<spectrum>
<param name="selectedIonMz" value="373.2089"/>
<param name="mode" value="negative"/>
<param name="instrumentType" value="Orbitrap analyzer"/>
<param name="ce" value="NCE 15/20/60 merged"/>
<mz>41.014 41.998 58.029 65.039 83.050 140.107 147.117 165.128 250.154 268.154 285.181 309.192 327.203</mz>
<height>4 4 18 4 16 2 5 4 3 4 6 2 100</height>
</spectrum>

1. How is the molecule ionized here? [M+HCOO]-
2. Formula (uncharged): C15H28N4O4
3. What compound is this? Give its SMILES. CCC(CC)C(NC(C)=O)C1C(N=C(N)N)CC(C(=O)O)C1O
4. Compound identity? Peramivir
